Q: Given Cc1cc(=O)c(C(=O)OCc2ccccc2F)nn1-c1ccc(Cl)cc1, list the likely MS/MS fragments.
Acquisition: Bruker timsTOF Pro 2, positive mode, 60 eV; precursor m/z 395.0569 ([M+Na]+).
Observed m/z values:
STRONG (over 30%): 109.046 [C7H6F+]
MEDIUM (5 to 30%): 83.029 178.005
WEAK (up to 5%): 89.041
